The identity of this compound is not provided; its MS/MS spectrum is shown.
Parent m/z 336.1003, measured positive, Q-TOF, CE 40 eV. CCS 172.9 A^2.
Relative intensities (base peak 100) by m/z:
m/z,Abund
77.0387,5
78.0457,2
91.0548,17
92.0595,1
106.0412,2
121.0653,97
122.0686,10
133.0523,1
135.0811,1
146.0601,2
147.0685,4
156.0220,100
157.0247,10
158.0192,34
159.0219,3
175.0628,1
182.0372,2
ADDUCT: [M+H]+
FORMULA: C17H18ClNO4
SMILES: COc1cccc(COC(C)C(=O)Nc2ccc(O)c(Cl)c2)c1
